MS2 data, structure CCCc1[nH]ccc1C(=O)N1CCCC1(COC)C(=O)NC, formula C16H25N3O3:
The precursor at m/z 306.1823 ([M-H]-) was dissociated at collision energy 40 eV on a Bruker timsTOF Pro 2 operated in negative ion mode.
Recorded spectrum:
DOMINANT, > 30 %: 171.114, 108.082. INTERMEDIATE, 5–30 %: 216.116. MINOR, ≤ 5 %: 125.035.
CCS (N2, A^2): 174.4
